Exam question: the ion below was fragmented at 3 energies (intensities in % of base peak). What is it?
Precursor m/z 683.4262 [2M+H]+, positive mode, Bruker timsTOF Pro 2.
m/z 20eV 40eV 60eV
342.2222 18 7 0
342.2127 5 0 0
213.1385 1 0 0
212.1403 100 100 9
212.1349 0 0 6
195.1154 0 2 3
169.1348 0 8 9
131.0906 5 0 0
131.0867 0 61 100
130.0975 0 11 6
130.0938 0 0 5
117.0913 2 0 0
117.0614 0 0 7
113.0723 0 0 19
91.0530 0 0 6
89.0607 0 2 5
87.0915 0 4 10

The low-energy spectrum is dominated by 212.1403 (C10H18N3O2+), the high-energy spectrum by 131.0867 (C10H11+).
fragments	212.1403 C10H18N3O2+, 131.0867 C10H11+, 130.0975 C5H12N3O+, 113.0723 C5H9N2O+
formula	C20H27N3O2
smiles	C(=O)(C1CCC1)N1CCN(C(=O)NC2c3ccccc3CC2C)CC1
